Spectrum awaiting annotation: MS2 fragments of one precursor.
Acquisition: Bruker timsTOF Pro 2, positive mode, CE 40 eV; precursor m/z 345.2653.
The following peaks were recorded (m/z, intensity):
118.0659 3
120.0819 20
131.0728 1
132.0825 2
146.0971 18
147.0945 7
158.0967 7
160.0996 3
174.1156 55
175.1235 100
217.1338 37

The [M+H]+ assignment implies a neutral mass of 345.2653 - 1.0073 = 344.2580 Da.
Mass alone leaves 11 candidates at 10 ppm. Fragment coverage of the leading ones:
C20H32N4O +1.2 ppm, 89%
C10H30F2N10O +2.4 ppm, 25%
C18H37N2O2P -3.6 ppm, 11%
C15H32F4N4 +5.0 ppm, 15%
C13H29FN10 +5.7 ppm, 38%
On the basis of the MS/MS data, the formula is C20H32N4O (+1.2 ppm; 7 rings and double bonds).
Product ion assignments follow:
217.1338 C13H17N2O+, loss of C7H16N2
175.1235 C11H15N2+, loss of C9H18N2O
174.1156 C11H14N2+, loss of C9H19N2O
158.0967 C11H12N+, loss of C9H21N3O
146.0971 C10H12N+, loss of C10H21N3O
120.0819 C8H10N+, loss of C12H23N3O
Pieces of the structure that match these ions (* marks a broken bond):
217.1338 *Cc1ccccc1N1CCN(C(C)=O)CC1
175.1235 *Cc1ccccc1N1CCN(*)CC1
174.1156 *Cc1ccccc1N1CCN(*)CC1
120.0819 *CNCc1ccccc1*
In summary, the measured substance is CC(=O)N1CCN(c2ccccc2CNCC2CCCN(C)C2)CC1, of composition C20H32N4O.
